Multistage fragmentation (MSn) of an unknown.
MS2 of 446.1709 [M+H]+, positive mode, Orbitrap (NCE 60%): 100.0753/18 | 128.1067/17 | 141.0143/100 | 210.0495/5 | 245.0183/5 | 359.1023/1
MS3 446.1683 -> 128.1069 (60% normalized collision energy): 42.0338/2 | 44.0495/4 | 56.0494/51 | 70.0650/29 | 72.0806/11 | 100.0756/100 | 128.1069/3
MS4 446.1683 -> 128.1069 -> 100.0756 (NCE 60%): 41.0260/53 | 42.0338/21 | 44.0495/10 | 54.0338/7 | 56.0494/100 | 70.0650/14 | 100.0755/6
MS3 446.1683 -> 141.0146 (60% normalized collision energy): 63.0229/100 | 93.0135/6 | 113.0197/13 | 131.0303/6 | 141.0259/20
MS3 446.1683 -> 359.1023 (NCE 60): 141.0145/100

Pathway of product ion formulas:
C23H26F2N3O2S+ -(C16H12F2N2OS)-> C7H14NO+ -(C2H4)-> C5H10NO+
C23H26F2N3O2S+ -(C16H23N3OS)-> C7H3F2O+
C23H26F2N3O2S+ -(C4H9NO)-> C19H17F2N2OS+
Question: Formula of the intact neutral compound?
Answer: C23H25F2N3O2S
Question: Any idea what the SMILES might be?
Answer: c1cc(C)c2nc(N(CCCN3CCOCC3)C(=O)c3ccc(F)cc3F)sc2c1C
